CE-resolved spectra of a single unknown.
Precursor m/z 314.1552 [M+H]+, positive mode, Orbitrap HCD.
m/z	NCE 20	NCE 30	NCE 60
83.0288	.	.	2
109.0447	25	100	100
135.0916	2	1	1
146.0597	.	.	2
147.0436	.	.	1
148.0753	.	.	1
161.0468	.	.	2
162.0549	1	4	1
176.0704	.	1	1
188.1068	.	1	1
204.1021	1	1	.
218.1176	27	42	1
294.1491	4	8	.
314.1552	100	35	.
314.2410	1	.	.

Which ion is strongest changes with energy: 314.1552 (C19H21FNO2+) at the low end, 109.0447 (C7H6F+) at the high end.
Q: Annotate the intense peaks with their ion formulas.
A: 218.1176 C13H16NO2+; 109.0447 C7H6F+
Q: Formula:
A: C19H20FNO2
Q: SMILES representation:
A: CCCOc1cccc2c1CCN(Cc1ccc(F)cc1)C2=O
